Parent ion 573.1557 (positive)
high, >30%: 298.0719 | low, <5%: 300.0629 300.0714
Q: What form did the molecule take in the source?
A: [2M+Na]+
Q: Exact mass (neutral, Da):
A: 275.0827
Q: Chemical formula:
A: C11H17NO5S
Q: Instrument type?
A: Bruker timsTOF Pro 2
Q: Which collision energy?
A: 20/40/60 eV combined
Q: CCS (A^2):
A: 233.4
